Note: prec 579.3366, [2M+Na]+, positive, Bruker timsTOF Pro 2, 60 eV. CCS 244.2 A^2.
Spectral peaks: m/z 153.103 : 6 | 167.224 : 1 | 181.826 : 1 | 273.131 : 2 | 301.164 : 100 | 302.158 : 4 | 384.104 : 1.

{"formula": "C14H22N4O2", "fragments": "301.164 C14H22N4NaO2+; 153.103 C8H13N2O+", "groups": "amide; methoxy; tertiary amine; pyrimidine", "smiles": "CCC1CN(C)CCCN1C(=O)c1ncc(OC)cn1"}
